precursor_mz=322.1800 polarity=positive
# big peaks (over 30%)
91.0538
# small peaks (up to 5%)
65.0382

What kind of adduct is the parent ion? [M+H]+
Formulas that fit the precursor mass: C21H23NO2 (-0.5 ppm), C11H21F2N7O2 (+0.8 ppm), C12H25FN5O2P (-0.8 ppm), C16H23F4NO (+3.6 ppm); 14 CHNOPSFCl formulas within 5 ppm
What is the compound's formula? C21H23NO2
Fragment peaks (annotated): 91.0538 C7H7+
Substructure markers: 91.0538 = benzyl/tropylium
DBE: 11
Propose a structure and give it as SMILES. COc1ccc2c(c1)C(=O)N(Cc1ccccc1)C1CCCCC21
Instrument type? Orbitrap ID-X
Which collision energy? NCE 60%
